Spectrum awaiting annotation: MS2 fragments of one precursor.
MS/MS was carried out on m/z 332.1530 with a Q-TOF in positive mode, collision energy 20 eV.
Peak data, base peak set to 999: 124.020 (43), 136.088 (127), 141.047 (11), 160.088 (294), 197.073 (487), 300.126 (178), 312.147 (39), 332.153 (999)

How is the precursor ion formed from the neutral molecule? [M+H]+
Which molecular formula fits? C16H18FN5O2
Can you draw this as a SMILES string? C1C(OC)CC(c2nc(C3CC3)n[nH]2)N1C(=O)c1ccncc1F
